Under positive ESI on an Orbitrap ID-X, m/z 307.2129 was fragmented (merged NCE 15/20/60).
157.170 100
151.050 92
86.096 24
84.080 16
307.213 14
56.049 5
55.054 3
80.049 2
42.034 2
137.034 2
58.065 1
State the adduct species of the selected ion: [M+H]+. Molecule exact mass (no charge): 306.2056. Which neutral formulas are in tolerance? C16H26N4O2 (+0.2 ppm), C9H26N10S (-2.1 ppm), C11H27ClN8 (+2.9 ppm), C13H27FN4O3 (-3.6 ppm), C15H30O6 (+4.5 ppm); 6 CHNOPSFCl formulas within 5 ppm. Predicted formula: C16H26N4O2. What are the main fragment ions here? 157.170 C9H21N2+, 151.050 C7H7N2O2+, 86.096 C5H12N+. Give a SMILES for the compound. CCN(CC)CC1CCN(C(=O)Nc2ccn(C)c(=O)c2)C1.
